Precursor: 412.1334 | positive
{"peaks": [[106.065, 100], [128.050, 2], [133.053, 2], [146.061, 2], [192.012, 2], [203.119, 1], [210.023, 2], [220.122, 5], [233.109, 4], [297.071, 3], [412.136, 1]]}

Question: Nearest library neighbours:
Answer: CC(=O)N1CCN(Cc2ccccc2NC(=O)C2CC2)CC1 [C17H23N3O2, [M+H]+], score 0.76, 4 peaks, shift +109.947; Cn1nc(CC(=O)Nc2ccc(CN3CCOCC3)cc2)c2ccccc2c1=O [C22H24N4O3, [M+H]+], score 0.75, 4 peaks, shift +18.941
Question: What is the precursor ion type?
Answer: [M+H]+
Question: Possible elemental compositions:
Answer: C10H26FN5O7S2 (+0.9 ppm), C21H21N3O4S (+2.1 ppm), C13H22F5N3O4S (+2.4 ppm), C13H25F4N3O3S2 (-3.0 ppm); 87 CHNOPSFCl formulas within 5 ppm
Question: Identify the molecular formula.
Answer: C21H21N3O4S
Question: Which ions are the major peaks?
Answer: 220.122 C12H16N2O2+; 106.065 C7H8N+
Question: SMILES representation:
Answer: O=C(Cc1ccc(NS(=O)(=O)c2cccc3cccnc23)cc1)N1CCOCC1
Question: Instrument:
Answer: Orbitrap ID-X
Question: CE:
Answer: NCE 45%
